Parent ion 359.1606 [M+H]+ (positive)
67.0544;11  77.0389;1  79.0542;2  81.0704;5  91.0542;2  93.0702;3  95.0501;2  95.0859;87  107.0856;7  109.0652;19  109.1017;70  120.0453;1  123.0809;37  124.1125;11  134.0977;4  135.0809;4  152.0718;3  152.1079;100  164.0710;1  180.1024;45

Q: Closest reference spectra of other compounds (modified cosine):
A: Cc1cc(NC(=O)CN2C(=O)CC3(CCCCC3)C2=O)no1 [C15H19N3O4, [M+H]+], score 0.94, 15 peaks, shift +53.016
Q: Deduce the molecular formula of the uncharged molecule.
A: C19H22N2O5
Q: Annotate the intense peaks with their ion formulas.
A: 152.1079 C9H14NO+; 109.1017 C8H13+; 95.0859 C7H11+
Q: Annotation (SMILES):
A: COC(=O)c1ccc(NC(=O)CN2C(=O)CC3(CCCCC3)C2=O)cc1
Q: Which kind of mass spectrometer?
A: Bruker timsTOF Pro 2
Q: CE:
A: 40 eV
Q: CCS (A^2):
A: 194.5
